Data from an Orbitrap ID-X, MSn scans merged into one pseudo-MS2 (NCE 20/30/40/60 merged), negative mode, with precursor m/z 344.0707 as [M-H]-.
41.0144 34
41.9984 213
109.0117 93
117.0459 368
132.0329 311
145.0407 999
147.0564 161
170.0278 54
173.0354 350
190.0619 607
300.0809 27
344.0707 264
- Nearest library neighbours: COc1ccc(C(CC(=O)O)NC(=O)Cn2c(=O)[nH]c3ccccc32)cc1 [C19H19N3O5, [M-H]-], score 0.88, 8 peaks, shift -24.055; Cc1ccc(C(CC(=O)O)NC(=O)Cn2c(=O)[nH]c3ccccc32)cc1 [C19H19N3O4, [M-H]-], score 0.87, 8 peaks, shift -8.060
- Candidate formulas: C16H15N3O4S (-1.0 ppm), C11H22Cl2N3O3P (+1.1 ppm), C10H14F3N3O7 (-1.2 ppm), C16H13ClFN5O (-3.7 ppm); 47 CHNOPSFCl formulas within 5 ppm
- Best-fit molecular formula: C16H15N3O4S
- What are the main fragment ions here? 190.0619 C9H8N3O2-, 173.0354 C9H5N2O2-, 145.0407 C8H5N2O-, 132.0329 C7H4N2O-, 117.0459 C7H5N2-
- Identify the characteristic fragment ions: 41.9984 = cyanate
- Rings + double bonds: 11
- Molecular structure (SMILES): O=C(O)CC(NC(=O)Cn1c(=O)[nH]c2ccccc21)c1cccs1
